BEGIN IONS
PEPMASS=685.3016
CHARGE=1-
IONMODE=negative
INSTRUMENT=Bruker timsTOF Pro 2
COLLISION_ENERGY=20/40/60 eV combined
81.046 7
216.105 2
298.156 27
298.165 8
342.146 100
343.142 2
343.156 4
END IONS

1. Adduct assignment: [2M-H]-
2. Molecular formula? C18H21N3O4
3. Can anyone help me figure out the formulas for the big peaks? 342.146 C18H20N3O4-, 298.156 C17H20N3O2-, 81.046 C4H5N2-
4. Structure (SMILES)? Cn1ncc(C(=O)O)c1C(=O)NCC1(c2ccccc2)CCCCO1
